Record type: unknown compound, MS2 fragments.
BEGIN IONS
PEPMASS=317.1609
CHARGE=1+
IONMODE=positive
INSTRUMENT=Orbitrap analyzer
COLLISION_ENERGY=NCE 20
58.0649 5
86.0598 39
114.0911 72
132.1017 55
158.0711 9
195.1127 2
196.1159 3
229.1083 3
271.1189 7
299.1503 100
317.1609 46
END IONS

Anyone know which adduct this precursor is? [M+H]+. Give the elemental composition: C16H20N4O3. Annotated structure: C(CO)C1COCCN1C(=O)Cc1cnn(-c2ccccc2)n1.
